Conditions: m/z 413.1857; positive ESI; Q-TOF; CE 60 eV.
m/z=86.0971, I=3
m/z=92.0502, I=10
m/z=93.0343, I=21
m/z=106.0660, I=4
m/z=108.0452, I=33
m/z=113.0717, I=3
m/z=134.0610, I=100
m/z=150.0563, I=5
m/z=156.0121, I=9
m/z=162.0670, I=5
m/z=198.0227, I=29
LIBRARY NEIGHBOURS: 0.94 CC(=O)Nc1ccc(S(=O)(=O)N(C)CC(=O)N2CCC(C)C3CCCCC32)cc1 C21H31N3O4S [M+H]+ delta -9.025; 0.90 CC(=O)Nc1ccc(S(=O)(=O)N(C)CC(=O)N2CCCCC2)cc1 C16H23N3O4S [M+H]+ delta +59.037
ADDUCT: [M+H]+
CANDIDATE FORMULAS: C18H28N4O5S (+0.9 ppm), C13H29ClN8O3S (+3.0 ppm), C15H30Cl2N6O3 (+6.7 ppm), C18H29ClN6OS (-6.8 ppm), C19H26F2N4O2S (+9.6 ppm); 127 CHNOPSFCl formulas within 10 ppm
FORMULA: C18H28N4O5S
GROUPS: amide; sulfonamide; benzene ring
SMILES: N(C)(CC(=O)N(C)CC(=O)N(CC)CC)S(=O)(=O)c1ccc(NC(C)=O)cc1
NAME: N-[(diethylcarbamoyl)methyl]-N-methyl-2-(N-methyl-4-acetamidobenzenesulfonamido)acetamide
